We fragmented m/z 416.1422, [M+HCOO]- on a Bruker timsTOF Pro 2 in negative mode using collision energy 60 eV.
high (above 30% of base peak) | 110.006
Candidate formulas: C17H26ClN3O2S (+1.5 ppm), C15H31ClNO3PS (-2.9 ppm), C15H22F5N3S (-3.9 ppm); 80 CHNOPSFCl formulas within 10 ppm
So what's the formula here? C17H26ClN3O2S
Fragment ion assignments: 110.006 C5H4NS-
RDBE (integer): 6
SMILES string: O=C(NCc1ccc(Cl)s1)NC1CCN(C2CCCCC2O)CC1
